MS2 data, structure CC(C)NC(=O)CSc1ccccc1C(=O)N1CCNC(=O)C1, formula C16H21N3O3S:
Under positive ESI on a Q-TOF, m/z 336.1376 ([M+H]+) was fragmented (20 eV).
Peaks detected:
236.0746=999 C12H14NO2S+
336.1382=458 C16H22N3O3S+
208.0797=438 C11H14NOS+
194.0640=421 C10H12NOS+
194.0274=187 C9H8NO2S+
233.0752=115 C12H13N2OS+
151.0217=106 C8H7OS+
235.0551=91 C11H11N2O2S+
277.0649=83 C13H13N2O3S+
238.0713=73
276.0806=72 C13H14N3O2S+
72.0808=65 C4H10N+
152.0201=47
249.0696=43 C12H13N2O2S+
113.0711=38
166.0329=34 C8H8NOS+
CCS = 178.7
